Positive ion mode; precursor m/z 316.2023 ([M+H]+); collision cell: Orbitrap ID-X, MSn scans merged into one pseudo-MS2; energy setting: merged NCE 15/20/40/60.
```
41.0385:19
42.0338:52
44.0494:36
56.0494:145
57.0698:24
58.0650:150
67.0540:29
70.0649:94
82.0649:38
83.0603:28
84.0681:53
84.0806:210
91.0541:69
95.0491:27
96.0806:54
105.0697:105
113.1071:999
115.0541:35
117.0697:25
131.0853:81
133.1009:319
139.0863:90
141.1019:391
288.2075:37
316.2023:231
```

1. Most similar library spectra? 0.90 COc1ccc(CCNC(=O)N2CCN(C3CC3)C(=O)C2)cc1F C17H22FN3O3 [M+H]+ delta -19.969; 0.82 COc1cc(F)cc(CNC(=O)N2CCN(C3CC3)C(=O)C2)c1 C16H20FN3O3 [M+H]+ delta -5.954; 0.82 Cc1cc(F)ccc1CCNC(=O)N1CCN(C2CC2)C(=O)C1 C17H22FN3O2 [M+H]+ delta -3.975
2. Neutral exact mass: 315.1947
3. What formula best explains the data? C18H25N3O2
4. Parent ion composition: C18H26N3O2+
5. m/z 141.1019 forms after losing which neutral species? C11H13NO
6. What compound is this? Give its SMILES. Cc1cccc(C)c1CCNC(=O)N1CCN(C2CC2)C(=O)C1
